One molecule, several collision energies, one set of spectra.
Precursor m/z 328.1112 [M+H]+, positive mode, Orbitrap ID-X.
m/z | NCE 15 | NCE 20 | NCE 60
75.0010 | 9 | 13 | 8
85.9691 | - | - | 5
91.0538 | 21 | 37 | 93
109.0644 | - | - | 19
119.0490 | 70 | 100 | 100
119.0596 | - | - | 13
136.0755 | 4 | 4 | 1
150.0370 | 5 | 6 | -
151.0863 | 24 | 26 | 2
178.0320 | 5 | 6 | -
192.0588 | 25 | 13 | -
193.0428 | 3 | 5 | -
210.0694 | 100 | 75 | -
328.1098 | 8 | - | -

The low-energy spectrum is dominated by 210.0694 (C9H12N3OS+), the high-energy spectrum by 119.0490 (C8H7O+).
What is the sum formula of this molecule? C17H17N3O2S. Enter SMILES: Cc1cccc(C(=O)NC(=S)NNC(=O)Cc2ccccc2)c1.
